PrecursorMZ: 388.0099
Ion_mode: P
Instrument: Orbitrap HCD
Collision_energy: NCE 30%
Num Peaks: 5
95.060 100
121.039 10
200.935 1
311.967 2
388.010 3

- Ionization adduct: [M+H]+
- Can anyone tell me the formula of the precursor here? C17H12BrFN3O2+
- Exercise: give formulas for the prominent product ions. 121.039 C6H5N2O+, 95.060 C5H7N2+
- Ion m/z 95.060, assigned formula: C5H7N2+
- Molecular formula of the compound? C17H11BrFN3O2
- Chemical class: Organic oxygen compounds > Organooxygen compounds > Carbonyl compounds
- Structure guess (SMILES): O=C(Nc1cccnc1)c1cc(C(=O)c2c(F)cccc2Br)c[nH]1
- What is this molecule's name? ERK5-IN-2
